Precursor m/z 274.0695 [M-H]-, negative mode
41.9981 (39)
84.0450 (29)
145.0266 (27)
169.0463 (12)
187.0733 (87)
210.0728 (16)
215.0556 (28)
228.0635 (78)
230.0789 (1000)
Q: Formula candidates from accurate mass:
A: C10H14F5NS (+0.2 ppm), C12H12F3NO3 (-0.6 ppm), C8H18ClNO7 (-1.5 ppm), C7H13ClF3N5O (+2.6 ppm), C6H13F3N5O2P (+3.2 ppm); 17 CHNOPSFCl formulas within 5 ppm
Q: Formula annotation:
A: C12H12F3NO3
Q: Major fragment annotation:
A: 230.0789 C11H11F3NO-, 228.0635 C11H9F3NO-, 41.9981 CNO-
Q: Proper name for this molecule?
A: 2-acetamido-2-[3-(trifluoromethyl)phenyl]propanoic acid
Q: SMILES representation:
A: CC(=O)NC(C)(C(=O)O)c1cccc(C(F)(F)F)c1
Q: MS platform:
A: Orbitrap ID-X
Q: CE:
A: NCE 20%
